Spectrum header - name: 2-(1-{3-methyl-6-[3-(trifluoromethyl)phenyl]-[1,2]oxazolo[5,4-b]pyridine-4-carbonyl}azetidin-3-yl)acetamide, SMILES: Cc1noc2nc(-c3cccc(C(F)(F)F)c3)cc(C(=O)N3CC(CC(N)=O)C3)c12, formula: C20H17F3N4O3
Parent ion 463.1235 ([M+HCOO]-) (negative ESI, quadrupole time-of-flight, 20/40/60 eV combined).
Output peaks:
82.0296 <15>(C4H4NO-) 139.0511 <11>(C6H7N2O2-) 168.0254 <6> 188.0313 <2> 196.0206 <3> 208.0385 <2> 216.0265 <2> 236.0328 <36> 250.0479 <3> 277.0597 <4>(C14H8F3N2O-) 390.1054 <3>(C19H15F3N3O3-) 417.1171 <100>(C20H16F3N4O3-) 435.1260 <2> 463.1225 <20>
Collision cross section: 204.5
